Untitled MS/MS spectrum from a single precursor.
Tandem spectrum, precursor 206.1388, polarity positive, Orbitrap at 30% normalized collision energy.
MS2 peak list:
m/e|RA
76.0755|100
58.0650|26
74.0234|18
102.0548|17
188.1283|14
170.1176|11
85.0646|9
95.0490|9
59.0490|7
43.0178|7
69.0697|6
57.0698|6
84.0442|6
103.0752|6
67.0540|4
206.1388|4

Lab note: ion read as [M+H]+, so M = 206.1388 - 1.0073 = 205.1315 Da.
Only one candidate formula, C9H19NO4, falls inside +/-5 ppm (+0.6 ppm; RDBE 1).
Fragment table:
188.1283 C9H18NO3+, loss of water (H2O)
170.1176 C9H16NO2+, loss of two waters (H4O2)
102.0548 C4H8NO2+, loss of C5H12O2
95.0490 C6H7O+, loss of C3H13NO3
85.0646 C5H9O+, loss of C4H11NO3
76.0755 C3H10NO+, loss of C6H10O3
74.0234 C2H4NO2+, loss of C7H16O2
59.0490 C3H7O+, loss of C6H13NO3
58.0650 C3H8N+, loss of C6H12O4
These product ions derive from CC(C)(CO)C(O)C(=O)NCCCO, molecular formula C9H19NO4.
